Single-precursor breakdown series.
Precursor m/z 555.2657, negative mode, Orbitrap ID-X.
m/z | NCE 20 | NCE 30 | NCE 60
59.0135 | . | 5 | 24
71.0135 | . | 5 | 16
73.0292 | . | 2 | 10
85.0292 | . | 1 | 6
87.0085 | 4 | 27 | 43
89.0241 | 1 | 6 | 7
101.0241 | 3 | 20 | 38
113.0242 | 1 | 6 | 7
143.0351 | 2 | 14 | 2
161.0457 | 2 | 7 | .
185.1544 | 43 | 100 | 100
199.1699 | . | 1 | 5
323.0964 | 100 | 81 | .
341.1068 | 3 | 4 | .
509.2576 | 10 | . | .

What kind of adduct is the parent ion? [M+HCOO]-. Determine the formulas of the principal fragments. 509.2576 C23H41O12-, 185.1544 C11H21O2-, 143.0351 C6H7O4-, 101.0241 C4H5O3-, 87.0085 C3H3O3-, 73.0292 C3H5O2-, 71.0135 C3H3O2-, 59.0135 C2H3O2-. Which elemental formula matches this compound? C23H42O12. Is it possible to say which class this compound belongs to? Lipids and lipid-like molecules / Saccharolipids. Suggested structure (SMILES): CC(C)CCCCCCCC(=O)OCC1OC(OC2OC(CO)C(O)C(O)C2O)C(O)C(O)C1O.
